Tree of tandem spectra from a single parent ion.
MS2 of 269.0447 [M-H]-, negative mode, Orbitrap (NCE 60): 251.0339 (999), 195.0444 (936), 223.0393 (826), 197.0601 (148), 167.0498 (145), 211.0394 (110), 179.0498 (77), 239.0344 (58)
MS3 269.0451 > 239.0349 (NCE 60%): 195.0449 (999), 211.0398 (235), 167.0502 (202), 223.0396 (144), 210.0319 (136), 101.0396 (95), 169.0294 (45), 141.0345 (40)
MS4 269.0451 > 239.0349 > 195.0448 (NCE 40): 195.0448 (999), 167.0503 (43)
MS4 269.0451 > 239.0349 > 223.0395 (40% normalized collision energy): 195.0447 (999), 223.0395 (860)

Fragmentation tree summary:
C15H9O5- -(CH2O)-> C14H7O4- -(CO2)-> C13H7O2-
C15H9O5- -(CH2O)-> C14H7O4- -(O)-> C14H7O3-
{"formula": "C15H10O5", "class": "Anthraquinones", "np_class": "Polyketides / Polycyclic aromatic polyketides / Anthraquinones and anthrones", "name": "Lucidin", "smiles": "O=C1c2ccccc2C(=O)c2c1cc(O)c(CO)c2O", "main_family": "Rubiaceae"}
